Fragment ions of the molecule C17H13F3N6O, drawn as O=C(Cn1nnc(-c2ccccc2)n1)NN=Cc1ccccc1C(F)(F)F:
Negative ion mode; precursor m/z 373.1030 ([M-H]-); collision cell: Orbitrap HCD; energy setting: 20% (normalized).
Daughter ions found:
Major (> 30 %): 145.0508, 172.0503, 289.0940, 373.1010
Moderate (5–30 %): 41.9980 [CNO-], 117.0337, 117.0448, 144.0444, 173.0582, 174.0660, 185.0455
Minor (≤ 5 %): 242.0530
